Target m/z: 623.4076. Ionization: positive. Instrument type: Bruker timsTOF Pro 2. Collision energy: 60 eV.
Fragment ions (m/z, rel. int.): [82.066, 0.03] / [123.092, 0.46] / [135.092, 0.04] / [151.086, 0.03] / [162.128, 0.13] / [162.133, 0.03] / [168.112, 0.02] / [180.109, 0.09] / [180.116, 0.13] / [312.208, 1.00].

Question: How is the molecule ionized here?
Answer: [2M+H]+
Question: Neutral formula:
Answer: C19H25N3O
Question: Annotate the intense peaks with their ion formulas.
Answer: 312.208 C19H26N3O+, 180.116 C9H14N3O+, 162.128 C11H16N+, 135.092 C8H11N2+, 123.092 C7H11N2+, 82.066 C5H8N+
Question: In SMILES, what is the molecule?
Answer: c1(C)[nH]nc(C)c1C(C)C(=O)N1CC(CC)(c2ccccc2)C1
